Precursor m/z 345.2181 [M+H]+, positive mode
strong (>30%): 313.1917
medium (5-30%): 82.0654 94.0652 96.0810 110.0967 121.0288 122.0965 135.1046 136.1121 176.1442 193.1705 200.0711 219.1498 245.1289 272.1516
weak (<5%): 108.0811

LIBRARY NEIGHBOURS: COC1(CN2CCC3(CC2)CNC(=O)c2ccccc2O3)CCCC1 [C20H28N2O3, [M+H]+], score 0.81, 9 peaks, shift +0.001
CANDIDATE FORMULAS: C17H29FN2O4 (-0.9 ppm), C20H28N2O3 (+2.4 ppm), C15H29ClN6O (+4.9 ppm); 26 CHNOPSFCl formulas within 10 ppm
FORMULA: C20H28N2O3
FRAGMENTS: 313.1917 C19H25N2O2+; 193.1705 C12H21N2+; 135.1046 C9H13N+; 121.0288 C7H5O2+; 96.0810 C6H10N+
RDBE: 8
SMILES: COC(C)(CN1CCC2(CC1)CNC(=O)c1ccccc1O2)C1CC1
INSTRUMENT: Bruker timsTOF Pro 2
COLLISION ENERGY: 40 eV
CCS: 188.2
